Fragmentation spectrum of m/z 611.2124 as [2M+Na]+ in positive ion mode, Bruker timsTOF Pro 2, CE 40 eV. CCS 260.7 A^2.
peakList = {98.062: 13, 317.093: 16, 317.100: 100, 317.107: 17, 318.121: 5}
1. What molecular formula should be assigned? C16H14N4O2
2. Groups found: amide, benzene ring, pyridine, pyrazole
3. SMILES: N(C(=O)Cn1cccn1)c1ccnc(Oc2ccccc2)c1
